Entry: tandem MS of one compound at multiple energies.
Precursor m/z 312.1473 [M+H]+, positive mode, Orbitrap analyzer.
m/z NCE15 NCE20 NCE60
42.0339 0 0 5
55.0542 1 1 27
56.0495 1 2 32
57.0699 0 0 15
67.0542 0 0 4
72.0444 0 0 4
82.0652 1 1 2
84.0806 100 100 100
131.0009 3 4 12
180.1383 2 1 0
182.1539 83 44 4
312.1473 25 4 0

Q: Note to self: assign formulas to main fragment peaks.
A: 182.1539 C11H20NO+; 131.0009 C4H4ClN2O+; 84.0806 C5H10N+; 57.0699 C4H9+; 56.0495 C3H6N+; 55.0542 C4H7+
Q: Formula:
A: C15H22ClN3O2
Q: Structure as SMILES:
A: C1CC(Oc2ncc(Cl)cn2)CCN1C(=O)CC(C)(C)C
